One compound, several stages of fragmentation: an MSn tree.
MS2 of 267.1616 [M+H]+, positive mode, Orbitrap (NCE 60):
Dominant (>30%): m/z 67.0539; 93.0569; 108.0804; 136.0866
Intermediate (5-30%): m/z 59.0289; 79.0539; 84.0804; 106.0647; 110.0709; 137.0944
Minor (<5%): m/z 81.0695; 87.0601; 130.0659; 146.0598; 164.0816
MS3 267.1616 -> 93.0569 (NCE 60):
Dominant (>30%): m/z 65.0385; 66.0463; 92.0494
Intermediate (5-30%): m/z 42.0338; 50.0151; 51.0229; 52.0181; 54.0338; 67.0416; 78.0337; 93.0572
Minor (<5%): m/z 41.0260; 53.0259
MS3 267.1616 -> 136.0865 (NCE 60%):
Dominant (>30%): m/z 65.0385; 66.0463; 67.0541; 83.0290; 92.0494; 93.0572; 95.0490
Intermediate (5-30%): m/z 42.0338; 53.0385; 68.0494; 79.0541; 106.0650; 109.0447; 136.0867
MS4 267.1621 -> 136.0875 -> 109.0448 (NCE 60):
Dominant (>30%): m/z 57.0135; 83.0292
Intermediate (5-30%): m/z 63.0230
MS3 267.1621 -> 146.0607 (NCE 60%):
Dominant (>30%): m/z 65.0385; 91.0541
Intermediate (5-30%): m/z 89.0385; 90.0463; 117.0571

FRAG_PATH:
C13H20FN4O+ -(C6H10FNO)-> C7H10N3+
Formula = C13H19FN4O
Smiles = Cn1nnc2c1CC(C(=O)N1CCCC1CF)CC2
